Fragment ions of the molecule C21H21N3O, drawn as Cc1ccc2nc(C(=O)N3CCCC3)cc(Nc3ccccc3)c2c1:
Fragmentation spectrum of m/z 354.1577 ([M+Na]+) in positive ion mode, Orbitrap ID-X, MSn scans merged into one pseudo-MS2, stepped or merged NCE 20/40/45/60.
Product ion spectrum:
High [above 30% of base peak]: 233.1073 / 251.1178 / 354.1587
Mid [5-30%]: 218.0838 / 130.0649 / 232.0994 / 179.0854
Low [below 5%]: 191.0727 / 231.0916 / 204.0808 / 178.0777 / 148.0754 / 206.0966 / 209.1073
